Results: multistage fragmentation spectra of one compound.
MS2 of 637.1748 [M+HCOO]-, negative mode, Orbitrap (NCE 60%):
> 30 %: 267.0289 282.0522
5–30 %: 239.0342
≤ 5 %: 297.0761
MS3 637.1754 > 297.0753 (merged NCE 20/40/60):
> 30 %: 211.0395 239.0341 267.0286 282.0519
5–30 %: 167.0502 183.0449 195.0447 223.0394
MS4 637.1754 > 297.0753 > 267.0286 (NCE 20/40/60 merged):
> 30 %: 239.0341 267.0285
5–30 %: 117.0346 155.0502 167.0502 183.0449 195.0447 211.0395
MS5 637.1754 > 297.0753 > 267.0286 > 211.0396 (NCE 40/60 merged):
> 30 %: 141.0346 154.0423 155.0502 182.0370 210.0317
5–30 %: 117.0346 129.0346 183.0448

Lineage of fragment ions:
C29H33O16- -(C12H20O11)-> C17H13O5- -(C2H6)-> C15H7O5- -(C2O2)-> C13H7O3-
formula: C28H32O14
class: Phenylpropanoids and polyketides > Isoflavonoids > Isoflavonoid O-glycosides
np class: Shikimates and Phenylpropanoids / Isoflavonoids / Isoflavones
smiles: C1(Oc2ccc3c(=O)c(-c4ccc(OC)cc4)coc3c2OC)OC(COC2OCC(O)(CO)C2O)C(O)C(O)C1O
reported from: Glycosmis pentaphylla
